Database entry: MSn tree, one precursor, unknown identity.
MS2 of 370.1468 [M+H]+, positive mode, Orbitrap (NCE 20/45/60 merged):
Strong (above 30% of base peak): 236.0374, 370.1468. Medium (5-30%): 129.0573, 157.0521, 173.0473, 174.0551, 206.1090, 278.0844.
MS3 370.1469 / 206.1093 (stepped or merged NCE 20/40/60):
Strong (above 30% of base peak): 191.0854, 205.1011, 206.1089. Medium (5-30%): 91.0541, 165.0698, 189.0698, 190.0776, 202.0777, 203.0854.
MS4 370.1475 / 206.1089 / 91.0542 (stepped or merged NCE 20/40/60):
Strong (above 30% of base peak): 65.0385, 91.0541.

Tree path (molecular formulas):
C21H24NO3S+, minus C5H10NO3S gives C16H14+, minus C9H7 gives C7H7+
Which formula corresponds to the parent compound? C21H23NO3S
Chemotaxonomic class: Phenylpropanoids and polyketides / Stilbenes
Molecule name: Imrecoxib
Enter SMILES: S(C)(=O)(=O)c1ccc(C2=C(c3ccc(C)cc3)C(=O)N(CCC)C2)cc1
